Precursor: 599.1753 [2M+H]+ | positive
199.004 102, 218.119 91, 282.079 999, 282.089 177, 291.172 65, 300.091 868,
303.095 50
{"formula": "C13H17NO5S", "precursor_ion": "C26H35N2O10S2+", "fragments": "300.091 C13H18NO5S+, 282.079 C13H16NO4S+", "smiles": "O=S(=O)(NCC1(O)CCC1)c1ccc2c(c1)OCCO2", "instrument": "Bruker timsTOF Pro 2", "collision_energy": "20 eV", "ccs": "235.4"}
